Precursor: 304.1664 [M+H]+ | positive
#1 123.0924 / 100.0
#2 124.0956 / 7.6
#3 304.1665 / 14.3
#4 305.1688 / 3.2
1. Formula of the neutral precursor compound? C16H21N3O3
2. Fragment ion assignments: 123.0924 C7H11N2+
3. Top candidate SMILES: Cc1n[nH]c(C)c1CCOC(=O)c1noc2c1CCCCC2
4. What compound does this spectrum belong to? 2-(3,5-dimethyl-1H-pyrazol-4-yl)ethyl 4H,5H,6H,7H,8H-cyclohepta[d][1,2]oxazole-3-carboxylate
5. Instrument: Bruker timsTOF Pro 2
6. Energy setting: 20 eV
7. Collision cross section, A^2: 175.6
